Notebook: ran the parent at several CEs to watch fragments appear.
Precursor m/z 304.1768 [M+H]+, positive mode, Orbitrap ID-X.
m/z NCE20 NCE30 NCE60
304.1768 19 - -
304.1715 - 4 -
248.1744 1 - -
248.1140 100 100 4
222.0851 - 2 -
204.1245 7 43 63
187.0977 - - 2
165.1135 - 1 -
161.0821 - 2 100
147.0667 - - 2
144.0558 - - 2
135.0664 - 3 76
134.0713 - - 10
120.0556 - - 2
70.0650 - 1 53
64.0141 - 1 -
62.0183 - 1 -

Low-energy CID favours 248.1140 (C11H14N5O2+), whereas high-energy CID favours 161.0821 (C8H9N4+).
{"fragments": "248.1140 C11H14N5O2+; 204.1245 C10H14N5+; 161.0821 C8H9N4+; 135.0664 C6H7N4+; 70.0650 C4H8N+", "formula": "C15H21N5O2", "smiles": "CC(C)(C)OC(=O)N1CCN(c2ncnc3cc[nH]c23)CC1"}
